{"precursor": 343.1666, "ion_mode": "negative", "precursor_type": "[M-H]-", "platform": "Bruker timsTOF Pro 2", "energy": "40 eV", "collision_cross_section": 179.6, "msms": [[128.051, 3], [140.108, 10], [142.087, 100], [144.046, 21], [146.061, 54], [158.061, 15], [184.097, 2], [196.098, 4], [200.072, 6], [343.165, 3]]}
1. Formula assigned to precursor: C19H23N2O4-
2. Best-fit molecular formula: C19H24N2O4
3. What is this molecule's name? 2-{1-[3-(2-oxo-1,2,3,4-tetrahydroquinolin-3-yl)propanoyl]piperidin-3-yl}acetic acid
4. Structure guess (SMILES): O=C(O)CC1CCCN(C(=O)CCC2Cc3ccccc3NC2=O)C1
